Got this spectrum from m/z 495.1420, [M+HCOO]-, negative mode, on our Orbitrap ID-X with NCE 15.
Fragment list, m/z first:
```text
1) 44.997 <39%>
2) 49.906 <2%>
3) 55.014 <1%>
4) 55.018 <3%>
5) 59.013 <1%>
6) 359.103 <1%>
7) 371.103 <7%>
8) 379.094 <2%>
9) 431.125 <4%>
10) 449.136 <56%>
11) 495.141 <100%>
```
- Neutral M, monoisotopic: 450.1445
- formula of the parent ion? C24H28ClO9-
- Label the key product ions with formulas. 449.136 C23H26ClO7-; 431.125 C23H24ClO6-; 371.103 C21H20ClO4-
- Losses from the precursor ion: CH2O2 (formic acid from the adduct) to 449.136
- What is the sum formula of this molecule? C23H27ClO7
- Superclass/class: Carbohydrates and carbohydrate conjugates
- Name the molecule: Empagliflozin
- SMILES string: OCC1OC(c2ccc(Cl)c(Cc3ccc(OC4CCOC4)cc3)c2)C(O)C(O)C1O
